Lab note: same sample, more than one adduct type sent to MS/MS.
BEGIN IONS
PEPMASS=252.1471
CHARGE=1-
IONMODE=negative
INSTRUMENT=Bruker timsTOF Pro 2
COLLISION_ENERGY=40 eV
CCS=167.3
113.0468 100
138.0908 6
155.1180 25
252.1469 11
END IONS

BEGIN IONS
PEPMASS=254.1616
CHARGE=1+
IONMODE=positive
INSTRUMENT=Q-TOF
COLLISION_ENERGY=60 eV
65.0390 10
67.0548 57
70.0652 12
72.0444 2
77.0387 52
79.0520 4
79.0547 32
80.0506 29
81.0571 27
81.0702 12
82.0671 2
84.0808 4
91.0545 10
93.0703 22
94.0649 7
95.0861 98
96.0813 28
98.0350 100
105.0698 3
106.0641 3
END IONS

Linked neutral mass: 253.1544 from 252.1471 as [M-H]-; 253.1543 from 254.1616 as [M+H]+
Formula	C11H19N5O2
Fragments	from the [M+H]+ precursor, 98.0350 C3H4N3O+, 95.0861 C7H11+, 79.0547 C6H7+, 77.0387 C6H5+, 67.0548 C5H7+
Smiles	C(=O)(NCc1n[nH]c(=O)[nH]1)C1CCCCC1(C)N
